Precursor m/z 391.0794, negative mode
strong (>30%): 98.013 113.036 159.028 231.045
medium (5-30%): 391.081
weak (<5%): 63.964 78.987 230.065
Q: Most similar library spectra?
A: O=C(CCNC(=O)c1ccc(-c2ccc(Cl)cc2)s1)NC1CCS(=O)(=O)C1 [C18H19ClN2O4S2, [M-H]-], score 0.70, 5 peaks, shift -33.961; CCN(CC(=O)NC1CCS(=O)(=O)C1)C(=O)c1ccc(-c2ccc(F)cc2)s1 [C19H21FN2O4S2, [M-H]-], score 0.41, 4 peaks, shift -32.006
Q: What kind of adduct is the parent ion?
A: [M-H]-
Q: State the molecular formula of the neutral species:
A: C18H20N2O4S2
Q: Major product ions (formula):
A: 231.045 C8H11N2O4S-, 159.028 C10H7S-, 113.036 C4H5N2O2-
Q: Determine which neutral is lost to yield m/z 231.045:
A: C10H8S
Q: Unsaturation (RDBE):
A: 10
Q: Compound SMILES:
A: c1(-c2ccc(C(=O)N(C)CC(=O)NC3CCS(=O)(=O)C3)s2)ccccc1
Q: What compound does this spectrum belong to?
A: N-(1,1-dioxo-1lambda6-thiolan-3-yl)-2-[N-methyl-1-(5-phenylthiophen-2-yl)formamido]acetamide
Q: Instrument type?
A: Bruker timsTOF Pro 2
Q: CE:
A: stepped 20/40/60 eV
Q: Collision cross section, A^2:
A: 197.8
